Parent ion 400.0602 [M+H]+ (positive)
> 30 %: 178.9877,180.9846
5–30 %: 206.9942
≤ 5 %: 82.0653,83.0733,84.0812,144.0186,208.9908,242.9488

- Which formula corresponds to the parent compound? C15H17ClF3NO4S
- What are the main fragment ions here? 178.9877 C7H3ClF3+
- Elucidated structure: CCOC(=O)C1CCCCN1S(=O)(=O)c1ccc(Cl)c(C(F)(F)F)c1
- Which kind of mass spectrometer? Bruker timsTOF Pro 2
- Energy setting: 60 eV
- Collision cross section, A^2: 178.7
